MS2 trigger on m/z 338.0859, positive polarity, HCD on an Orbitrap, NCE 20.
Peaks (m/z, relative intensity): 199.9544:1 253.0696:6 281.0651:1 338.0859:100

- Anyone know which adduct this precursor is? [M+H]+
- Possible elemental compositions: C14H10F3N5O2 (-0.1 ppm), C19H13ClFN3 (+1.2 ppm), C11H14ClF6N3 (+1.7 ppm), C16H14ClF2N3O (-2.1 ppm); 42 CHNOPSFCl formulas within 5 ppm
- Write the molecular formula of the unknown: C14H10F3N5O2
- Assigned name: Walrycin B
- Structural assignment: Cn1nc(-c2ccc(C(F)(F)F)cc2)nc2c(=O)n(C)c(=O)nc1-2
